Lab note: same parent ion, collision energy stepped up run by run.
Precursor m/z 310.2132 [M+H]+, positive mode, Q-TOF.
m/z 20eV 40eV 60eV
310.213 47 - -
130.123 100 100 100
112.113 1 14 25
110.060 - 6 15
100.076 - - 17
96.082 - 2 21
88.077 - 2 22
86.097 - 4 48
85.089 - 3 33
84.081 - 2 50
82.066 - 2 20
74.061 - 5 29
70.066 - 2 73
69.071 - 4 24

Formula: C16H27N3O3
Smiles: CCC1(C)CN(C(=O)NCCCc2c(C)noc2C)CCO1
